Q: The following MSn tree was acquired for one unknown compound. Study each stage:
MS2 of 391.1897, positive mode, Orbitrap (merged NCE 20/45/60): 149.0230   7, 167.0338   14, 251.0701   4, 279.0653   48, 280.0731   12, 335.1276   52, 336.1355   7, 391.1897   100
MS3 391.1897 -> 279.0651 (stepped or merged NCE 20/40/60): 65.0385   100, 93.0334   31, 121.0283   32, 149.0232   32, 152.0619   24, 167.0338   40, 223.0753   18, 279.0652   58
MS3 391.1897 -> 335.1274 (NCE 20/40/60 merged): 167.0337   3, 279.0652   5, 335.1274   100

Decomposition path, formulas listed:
C25H27O4+ -(C8H16)-> C17H11O4+
C25H27O4+ -(C4H8)-> C21H19O4+
Q: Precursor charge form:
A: [M+H]+
Q: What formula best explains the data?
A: C25H26O4
Q: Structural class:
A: Phenylpropanoids and polyketides / Flavonoids
Q: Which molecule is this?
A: Licoflavone B
Q: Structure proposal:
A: c1(CC=C(C)C)cc2c(=O)cc(-c3ccc(O)c(CC=C(C)C)c3)oc2cc1O
